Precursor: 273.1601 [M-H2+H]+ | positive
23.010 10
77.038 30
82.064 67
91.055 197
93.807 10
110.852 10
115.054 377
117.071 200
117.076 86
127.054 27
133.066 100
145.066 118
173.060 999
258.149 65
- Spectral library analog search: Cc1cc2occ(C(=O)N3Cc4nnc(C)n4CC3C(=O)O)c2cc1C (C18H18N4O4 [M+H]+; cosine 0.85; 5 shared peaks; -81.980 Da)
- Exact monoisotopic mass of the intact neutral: 274.1681
- Which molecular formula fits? C16H22N2O2
- Precursor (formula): C16H21N2O2+
- Fragmentation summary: 258.149 C16H20NO2+, 173.060 C11H9O2+, 145.066 C10H9O+, 133.066 C9H9O+, 117.071 C9H9+, 115.054 C9H7+, 91.055 C7H7+, 82.064 C5H8N+
- Give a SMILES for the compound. NC1CCCN(C(=O)CC2OCCc3ccccc32)C1
- Instrument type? Bruker timsTOF Pro 2
- CE: 20/40/60 eV combined
- Collision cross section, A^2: 164.8
